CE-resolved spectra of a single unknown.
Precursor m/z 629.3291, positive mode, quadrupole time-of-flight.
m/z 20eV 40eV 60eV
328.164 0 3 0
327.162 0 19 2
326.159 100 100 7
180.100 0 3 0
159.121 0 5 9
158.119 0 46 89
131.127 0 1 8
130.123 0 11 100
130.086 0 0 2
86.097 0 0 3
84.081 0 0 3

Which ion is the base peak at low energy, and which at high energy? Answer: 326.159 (C15H21N5NaO2+) and 130.123 (C7H16NO+), respectively.
Q: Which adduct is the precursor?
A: [2M+Na]+
Q: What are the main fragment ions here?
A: 326.159 C15H21N5NaO2+; 158.119 C8H16NO2+; 130.123 C7H16NO+
Q: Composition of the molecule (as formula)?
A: C15H21N5O2
Q: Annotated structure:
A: CCOC(=O)C(C)(C)N(C)Cc1nnnn1-c1ccccc1
